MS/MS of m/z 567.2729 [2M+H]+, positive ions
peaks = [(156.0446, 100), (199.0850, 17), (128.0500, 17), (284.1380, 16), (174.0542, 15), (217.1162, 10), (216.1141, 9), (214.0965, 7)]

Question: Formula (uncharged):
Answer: C16H17N3O2
Question: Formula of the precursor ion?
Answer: C32H35N6O4+
Question: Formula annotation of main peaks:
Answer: 199.0850 C12H11N2O+; 156.0446 C10H6NO+; 128.0500 C9H6N+
Question: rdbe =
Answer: 10
Question: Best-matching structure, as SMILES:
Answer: CC1CC(=O)NCCN1C(=O)c1cncc2ccccc12
Question: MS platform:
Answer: Bruker timsTOF Pro 2
Question: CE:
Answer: 60 eV
Question: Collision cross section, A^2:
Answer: 221.5
